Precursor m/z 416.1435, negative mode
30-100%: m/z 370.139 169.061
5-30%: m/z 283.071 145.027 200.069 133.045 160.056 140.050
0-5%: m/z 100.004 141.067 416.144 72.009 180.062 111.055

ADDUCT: [M+HCOO]-
CANDIDATE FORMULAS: C17H20F3N3O3 (-1.0 ppm), C13H26ClN3O7 (-1.7 ppm), C10H26ClN9S2 (+3.2 ppm), C13H24F2N3O5P (+8.4 ppm), C19H27Cl2NO2 (+9.2 ppm); 83 CHNOPSFCl formulas within 10 ppm
FORMULA: C17H20F3N3O3
PRECURSOR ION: C18H21F3N3O5-
GROUPS: amide; urea; benzene ring; morpholine; trifluoromethyl
SMILES: O=C(NCC(=O)N1CCOCC1)NC1CC1c1ccccc1C(F)(F)F
INSTRUMENT: Bruker timsTOF Pro 2
COLLISION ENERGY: stepped 20/40/60 eV
CCS: 195.2
